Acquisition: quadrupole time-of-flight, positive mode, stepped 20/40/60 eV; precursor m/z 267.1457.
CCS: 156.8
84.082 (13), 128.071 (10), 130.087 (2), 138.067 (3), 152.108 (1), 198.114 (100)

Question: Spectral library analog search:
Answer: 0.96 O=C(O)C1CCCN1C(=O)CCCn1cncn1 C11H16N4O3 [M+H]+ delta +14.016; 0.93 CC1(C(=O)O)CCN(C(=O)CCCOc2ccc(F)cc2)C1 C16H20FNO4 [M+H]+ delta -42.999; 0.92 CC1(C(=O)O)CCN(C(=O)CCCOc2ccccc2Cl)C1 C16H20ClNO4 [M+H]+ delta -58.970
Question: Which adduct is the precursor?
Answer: [M+H]+
Question: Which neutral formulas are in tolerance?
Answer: C12H18N4O3 (+2.0 ppm), C11H22O7 (+7.0 ppm), C10H15FN8 (-7.3 ppm), C12H21ClF2N2 (+8.6 ppm); 11 CHNOPSFCl formulas within 10 ppm
Question: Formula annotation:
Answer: C12H18N4O3
Question: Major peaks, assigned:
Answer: 198.114 C10H16NO3+; 128.071 C6H10NO2+; 84.082 C5H10N+
Question: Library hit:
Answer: (2R)-1-[4-(1H-1,2,4-triazol-1-yl)butanoyl]piperidine-2-carboxylic acid
Question: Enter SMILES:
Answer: O=C(O)C1CCCCN1C(=O)CCCn1cncn1
